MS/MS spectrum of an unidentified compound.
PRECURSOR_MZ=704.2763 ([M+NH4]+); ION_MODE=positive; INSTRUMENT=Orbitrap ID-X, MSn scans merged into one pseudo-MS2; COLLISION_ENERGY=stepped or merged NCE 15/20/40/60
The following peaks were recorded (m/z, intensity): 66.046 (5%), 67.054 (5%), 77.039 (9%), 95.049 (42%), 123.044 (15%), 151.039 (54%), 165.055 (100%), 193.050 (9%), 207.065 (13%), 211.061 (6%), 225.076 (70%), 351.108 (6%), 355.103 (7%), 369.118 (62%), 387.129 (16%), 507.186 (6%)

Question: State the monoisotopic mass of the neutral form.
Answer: 686.2422
Question: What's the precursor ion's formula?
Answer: C31H46NO17+
Question: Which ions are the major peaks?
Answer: 387.129 C17H23O10+, 369.118 C17H21O9+, 225.076 C11H13O5+, 207.065 C11H11O4+, 165.055 C9H9O3+, 151.039 C8H7O3+, 123.044 C7H7O2+, 95.049 C6H7O+
Question: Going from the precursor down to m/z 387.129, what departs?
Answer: C14H23NO7
Question: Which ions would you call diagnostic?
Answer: 77.039 = phenyl
Question: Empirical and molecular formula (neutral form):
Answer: C31H42O17
Question: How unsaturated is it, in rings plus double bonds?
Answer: 11
Question: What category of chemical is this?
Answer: Saccharolipids
Question: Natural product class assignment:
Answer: Terpenoids / Monoterpenoids / Secoiridoid monoterpenoids
Question: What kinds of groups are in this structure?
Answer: ester; phenol; alcohol; methoxy; glycoside; benzene ring
Question: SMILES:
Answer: CC=C1C(OC2OC(CO)C(O)C(O)C2O)OC=C(C(=O)OC)C1CC(=O)OCC1OC(OCCc2ccc(O)cc2)C(O)C(O)C1O
Question: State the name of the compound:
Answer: Nuezhenide
Question: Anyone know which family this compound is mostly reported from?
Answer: Oleaceae
